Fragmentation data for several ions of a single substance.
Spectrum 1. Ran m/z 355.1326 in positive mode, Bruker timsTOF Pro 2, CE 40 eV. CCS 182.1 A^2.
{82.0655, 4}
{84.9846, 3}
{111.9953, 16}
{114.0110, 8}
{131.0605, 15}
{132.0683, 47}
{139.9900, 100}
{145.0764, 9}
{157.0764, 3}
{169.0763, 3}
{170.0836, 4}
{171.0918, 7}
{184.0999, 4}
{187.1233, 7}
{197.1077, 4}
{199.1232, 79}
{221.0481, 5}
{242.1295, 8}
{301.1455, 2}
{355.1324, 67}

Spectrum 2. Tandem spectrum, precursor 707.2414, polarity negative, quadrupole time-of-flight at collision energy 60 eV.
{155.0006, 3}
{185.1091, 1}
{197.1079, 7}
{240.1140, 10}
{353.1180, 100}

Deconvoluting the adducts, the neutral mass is 354.1253 from 355.1326 as [M+H]+, 354.1243 from 707.2414 as [2M-H]-.
Molecular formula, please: C19H19ClN4O
What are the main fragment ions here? from the [M+H]+ precursor, 199.1232 C13H15N2+, 139.9900 C6H3ClNO+, 132.0683 C8H8N2+, 131.0605 C8H7N2+, 111.9953 C5H3ClN+
SMILES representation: O=C(c1ccncc1Cl)N1CCC(Cc2nc3ccccc3[nH]2)CC1
Chemical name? 2-{[1-(3-chloropyridine-4-carbonyl)piperidin-4-yl]methyl}-1H-1,3-benzodiazole
